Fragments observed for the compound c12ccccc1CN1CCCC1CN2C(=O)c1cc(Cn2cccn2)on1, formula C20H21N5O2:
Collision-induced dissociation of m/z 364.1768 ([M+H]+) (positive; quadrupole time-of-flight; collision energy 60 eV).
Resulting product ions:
mass=81.0456, height=35.6
mass=84.0815, height=22.5
mass=91.0549, height=52.0
mass=117.0577, height=21.4
mass=118.0657, height=61.0
mass=130.0657, height=41.6
mass=131.0714, height=27.5
mass=132.0468, height=53.6
mass=143.0731, height=24.0
mass=144.0807, height=100.0
mass=156.0795, height=23.0
mass=157.0848, height=45.7
